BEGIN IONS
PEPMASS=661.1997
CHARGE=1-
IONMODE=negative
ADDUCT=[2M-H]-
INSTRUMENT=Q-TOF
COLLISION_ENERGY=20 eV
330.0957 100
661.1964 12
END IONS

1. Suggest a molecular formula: C15H16F3NO4
2. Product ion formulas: 330.0957 C15H15F3NO4-
